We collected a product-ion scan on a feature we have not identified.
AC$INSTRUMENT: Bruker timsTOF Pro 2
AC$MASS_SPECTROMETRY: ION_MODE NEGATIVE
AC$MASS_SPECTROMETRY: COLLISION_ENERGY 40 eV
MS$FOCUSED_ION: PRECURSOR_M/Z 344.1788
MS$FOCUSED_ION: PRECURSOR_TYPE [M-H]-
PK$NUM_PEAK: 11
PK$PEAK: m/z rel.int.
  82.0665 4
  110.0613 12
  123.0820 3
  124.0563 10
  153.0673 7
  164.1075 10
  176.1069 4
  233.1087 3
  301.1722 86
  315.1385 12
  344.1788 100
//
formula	C19H24FN3O2
smiles	Cc1cc(F)ccc1N1CCCC(N2C(=O)NC3(CCCC3)C2=O)C1
